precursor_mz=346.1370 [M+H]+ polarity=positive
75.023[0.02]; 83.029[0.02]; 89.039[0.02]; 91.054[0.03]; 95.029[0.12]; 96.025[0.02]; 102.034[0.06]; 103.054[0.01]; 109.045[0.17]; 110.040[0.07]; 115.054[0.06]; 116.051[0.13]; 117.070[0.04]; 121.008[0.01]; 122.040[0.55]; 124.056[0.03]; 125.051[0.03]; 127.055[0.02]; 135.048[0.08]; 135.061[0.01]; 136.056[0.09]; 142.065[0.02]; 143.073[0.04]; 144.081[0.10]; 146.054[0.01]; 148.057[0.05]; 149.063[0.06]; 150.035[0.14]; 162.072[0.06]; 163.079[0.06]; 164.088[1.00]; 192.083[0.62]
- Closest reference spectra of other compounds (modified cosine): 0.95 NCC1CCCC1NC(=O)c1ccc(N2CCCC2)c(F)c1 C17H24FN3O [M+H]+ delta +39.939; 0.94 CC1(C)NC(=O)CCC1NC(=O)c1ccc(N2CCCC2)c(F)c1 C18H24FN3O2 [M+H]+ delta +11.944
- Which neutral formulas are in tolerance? C16H22F2NO3P (-2.4 ppm), C18H17F2N3O2 (+2.4 ppm), C11H22F3N5S2 (+8.3 ppm), C16H25FNO2PS (-8.8 ppm); 65 CHNOPSFCl formulas within 10 ppm
- Deduce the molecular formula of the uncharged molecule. C18H17F2N3O2
- Molecular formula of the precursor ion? C18H18F2N3O2+
- Proposed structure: N1(c2ccc(C(=O)Nc3ccc(C(N)=O)c(F)c3)cc2F)CCCC1
- Instrument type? Bruker timsTOF Pro 2
- Collision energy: 60 eV
- Collision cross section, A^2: 185.3
